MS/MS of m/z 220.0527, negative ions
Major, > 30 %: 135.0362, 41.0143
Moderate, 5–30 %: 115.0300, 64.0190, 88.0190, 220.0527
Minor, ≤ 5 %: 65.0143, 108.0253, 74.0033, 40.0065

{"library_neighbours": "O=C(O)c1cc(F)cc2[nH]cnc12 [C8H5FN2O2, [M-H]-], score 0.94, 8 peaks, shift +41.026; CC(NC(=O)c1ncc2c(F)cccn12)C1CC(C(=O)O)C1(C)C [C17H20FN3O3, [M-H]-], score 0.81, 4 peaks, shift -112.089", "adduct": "[M-H]-", "formula": "C10H8FN3O2", "precursor_ion": "C10H7FN3O2-", "fragments": "65.0143 C3HN2-", "groups": "carboxylic acid, benzene ring, aryl fluoride", "smiles": "c1(C)nn(-c2ccc(F)cc2)nc1C(=O)O", "instrument": "Orbitrap ID-X, MSn scans merged into one pseudo-MS2", "collision_energy": "stepped or merged NCE 15/20/40/60"}
